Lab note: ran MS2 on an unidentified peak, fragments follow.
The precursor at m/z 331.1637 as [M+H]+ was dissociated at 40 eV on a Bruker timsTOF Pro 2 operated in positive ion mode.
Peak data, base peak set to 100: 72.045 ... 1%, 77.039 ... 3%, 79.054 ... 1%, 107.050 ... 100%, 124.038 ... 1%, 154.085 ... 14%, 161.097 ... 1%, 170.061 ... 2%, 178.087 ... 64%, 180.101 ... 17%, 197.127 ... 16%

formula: C16H21F3N2O2
smiles: CC1(C)CN(CC(F)(F)F)CCN1C(=O)Cc1ccc(O)cc1
name: 1-[2,2-dimethyl-4-(2,2,2-trifluoroethyl)piperazin-1-yl]-2-(4-hydroxyphenyl)ethan-1-one
